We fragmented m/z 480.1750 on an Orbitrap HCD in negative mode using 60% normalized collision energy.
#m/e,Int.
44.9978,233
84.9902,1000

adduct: [M+HCOO]-
candidate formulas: C22H24F3N3O3 (-0.4 ppm), C15H29F4N5OS2 (+4.2 ppm), C16H29ClF3N3O5 (+4.6 ppm); 82 CHNOPSFCl formulas within 5 ppm
formula: C22H24F3N3O3
smiles: Cc1cc(-c2ccc3nc(C4CCOCC4)n(CCOC(F)(F)F)c3c2)cn(C)c1=O
